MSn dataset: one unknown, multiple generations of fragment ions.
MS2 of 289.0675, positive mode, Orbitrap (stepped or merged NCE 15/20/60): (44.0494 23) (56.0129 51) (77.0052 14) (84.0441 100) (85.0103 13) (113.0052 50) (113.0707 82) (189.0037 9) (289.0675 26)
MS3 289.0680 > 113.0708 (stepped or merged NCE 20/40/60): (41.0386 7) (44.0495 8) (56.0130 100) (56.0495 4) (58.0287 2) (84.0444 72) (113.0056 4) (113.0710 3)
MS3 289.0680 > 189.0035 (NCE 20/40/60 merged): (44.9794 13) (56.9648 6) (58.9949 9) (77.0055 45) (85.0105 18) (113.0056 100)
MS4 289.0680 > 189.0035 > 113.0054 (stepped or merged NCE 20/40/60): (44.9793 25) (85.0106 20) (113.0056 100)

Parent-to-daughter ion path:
C11H17N2O3S2+ -(C6H8O2S2)-> C5H9N2O+
C11H17N2O3S2+ -(C4H8N2O)-> C7H9O2S2+
What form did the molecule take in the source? [M+H]+. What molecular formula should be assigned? C11H16N2O3S2. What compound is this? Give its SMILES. CCS(=O)(=O)c1ccc(CNC(=O)N2CCC2)s1.
